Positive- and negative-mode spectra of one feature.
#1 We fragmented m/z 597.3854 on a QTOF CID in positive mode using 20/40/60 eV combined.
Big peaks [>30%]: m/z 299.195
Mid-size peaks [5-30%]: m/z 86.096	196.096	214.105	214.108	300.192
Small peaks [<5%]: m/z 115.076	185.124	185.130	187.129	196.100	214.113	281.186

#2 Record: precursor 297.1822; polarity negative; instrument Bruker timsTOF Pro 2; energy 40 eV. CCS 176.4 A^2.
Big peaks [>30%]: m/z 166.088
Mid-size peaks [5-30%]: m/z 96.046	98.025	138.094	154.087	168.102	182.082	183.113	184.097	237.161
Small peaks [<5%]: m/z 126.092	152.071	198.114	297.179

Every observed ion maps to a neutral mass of 298.1891 from 597.3854 as [2M+H]+, 298.1895 from 297.1822 as [M-H]-.
Formula	C15H26N2O4
Fragments	from the [M-H]- precursor, 237.161 C13H21N2O2-, 168.102 C9H14NO2-, 166.088 C9H12NO2-, 138.094 C8H12NO-, 98.025 C4H4NO2-
Smiles	CC(C)CN1CC(C(=O)NC2(CO)CCCOC2)CC1=O
Name	N-[3-(hydroxymethyl)oxan-3-yl]-1-(2-methylpropyl)-5-oxopyrrolidine-3-carboxamide
